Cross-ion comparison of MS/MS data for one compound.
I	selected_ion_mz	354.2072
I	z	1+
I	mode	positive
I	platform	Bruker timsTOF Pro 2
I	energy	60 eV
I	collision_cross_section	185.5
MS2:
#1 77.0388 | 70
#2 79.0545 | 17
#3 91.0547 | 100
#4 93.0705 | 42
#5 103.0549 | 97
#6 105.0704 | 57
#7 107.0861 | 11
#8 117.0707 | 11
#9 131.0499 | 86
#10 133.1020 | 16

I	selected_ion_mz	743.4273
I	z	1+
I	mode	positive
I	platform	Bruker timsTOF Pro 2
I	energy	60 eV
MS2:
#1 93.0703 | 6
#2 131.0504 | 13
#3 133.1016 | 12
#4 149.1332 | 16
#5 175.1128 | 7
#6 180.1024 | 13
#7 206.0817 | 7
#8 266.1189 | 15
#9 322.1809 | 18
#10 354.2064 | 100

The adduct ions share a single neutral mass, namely 371.2105 from 354.2072 as [M+H-H2O]+; 371.2100 from 743.4273 as [2M+H]+.
FORMULA	C22H29NO4
FRAGMENTS	from the [M+H-H2O]+ precursor, 131.0499 C9H7O+, 105.0704 C8H9+, 103.0549 C8H7+, 91.0547 C7H7+, 77.0388 C6H5+
SMILES	COC(=O)c1ccc(CCNC(=O)CC23CC4CC(CC(O)(C4)C2)C3)cc1
NAME	methyl 4-{2-[2-(3-hydroxyadamantan-1-yl)acetamido]ethyl}benzoate
